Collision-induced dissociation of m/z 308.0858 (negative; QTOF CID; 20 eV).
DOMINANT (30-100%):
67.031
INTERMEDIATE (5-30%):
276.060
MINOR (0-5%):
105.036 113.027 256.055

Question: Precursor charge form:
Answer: [M-H]-
Question: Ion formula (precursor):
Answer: C14H12F2N3O3-
Question: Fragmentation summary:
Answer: 276.060 C13H8F2N3O2-
Question: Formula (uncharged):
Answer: C14H13F2N3O3
Question: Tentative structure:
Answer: COC(=O)C(NC(=O)Cn1cccn1)c1cc(F)ccc1F
